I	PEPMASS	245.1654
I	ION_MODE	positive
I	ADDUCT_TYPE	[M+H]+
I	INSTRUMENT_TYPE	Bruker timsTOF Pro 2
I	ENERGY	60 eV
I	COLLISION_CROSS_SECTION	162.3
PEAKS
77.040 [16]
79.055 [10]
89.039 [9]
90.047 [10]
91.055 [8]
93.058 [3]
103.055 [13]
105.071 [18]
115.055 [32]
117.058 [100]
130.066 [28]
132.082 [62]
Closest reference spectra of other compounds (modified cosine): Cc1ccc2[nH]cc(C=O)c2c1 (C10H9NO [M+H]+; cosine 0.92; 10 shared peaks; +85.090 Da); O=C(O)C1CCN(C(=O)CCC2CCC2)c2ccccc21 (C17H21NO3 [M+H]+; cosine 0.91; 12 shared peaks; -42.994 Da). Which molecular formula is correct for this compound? C15H20N2O. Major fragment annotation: 132.082 C9H10N+; 130.066 C9H8N+; 117.058 C8H7N+; 115.055 C9H7+; 105.071 C8H9+; 103.055 C8H7+; 79.055 C6H7+; 77.040 C6H5+. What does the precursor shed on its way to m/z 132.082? C6H11NO. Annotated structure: O=C(CN1CCc2ccccc21)NC1CCCC1.
